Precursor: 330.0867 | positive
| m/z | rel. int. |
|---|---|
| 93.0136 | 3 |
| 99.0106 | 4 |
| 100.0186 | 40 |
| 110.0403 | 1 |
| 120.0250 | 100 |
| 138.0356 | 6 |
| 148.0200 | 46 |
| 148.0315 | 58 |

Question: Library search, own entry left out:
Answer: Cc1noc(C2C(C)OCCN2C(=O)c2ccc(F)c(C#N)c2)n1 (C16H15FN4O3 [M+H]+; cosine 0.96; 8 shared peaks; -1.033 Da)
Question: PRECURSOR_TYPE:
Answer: [M+H]+
Question: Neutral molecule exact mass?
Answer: 329.0787
Question: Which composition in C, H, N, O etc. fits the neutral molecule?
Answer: C14H11F4N3O2
Question: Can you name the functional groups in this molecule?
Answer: amide, nitrile, benzene ring, pyrrolidine, trifluoromethyl, aryl fluoride
Question: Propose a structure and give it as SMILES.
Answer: N#Cc1cc(C(=O)N2CC(C(N)=O)C(C(F)(F)F)C2)ccc1F
Question: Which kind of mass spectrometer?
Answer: Bruker timsTOF Pro 2
Question: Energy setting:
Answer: 60 eV
Question: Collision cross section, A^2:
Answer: 170.0
